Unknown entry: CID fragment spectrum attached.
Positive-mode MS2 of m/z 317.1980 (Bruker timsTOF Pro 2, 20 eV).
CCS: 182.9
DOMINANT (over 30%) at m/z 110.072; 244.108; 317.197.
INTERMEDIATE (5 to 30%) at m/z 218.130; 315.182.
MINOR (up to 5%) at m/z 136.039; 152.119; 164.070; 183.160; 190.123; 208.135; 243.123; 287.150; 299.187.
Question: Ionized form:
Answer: [M+H]+
Question: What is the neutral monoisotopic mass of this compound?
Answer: 316.1899
Question: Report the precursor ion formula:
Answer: C17H25N4O2+
Question: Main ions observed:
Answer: 244.108 C13H14N3O2+; 218.130 C12H16N3O+; 110.072 C5H8N3+
Question: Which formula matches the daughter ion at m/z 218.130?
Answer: C12H16N3O+
Question: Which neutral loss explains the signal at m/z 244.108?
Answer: C4H11N
Question: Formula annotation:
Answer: C17H24N4O2
Question: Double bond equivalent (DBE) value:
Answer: 8
Question: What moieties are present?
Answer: amide; benzene ring
Question: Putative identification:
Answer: 2-[(4,5-dimethyl-4H-1,2,4-triazol-3-yl)methoxy]-5-methyl-N-(2-methylpropyl)benzamide
Question: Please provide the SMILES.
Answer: Cc1ccc(OCc2nnc(C)n2C)c(C(=O)NCC(C)C)c1
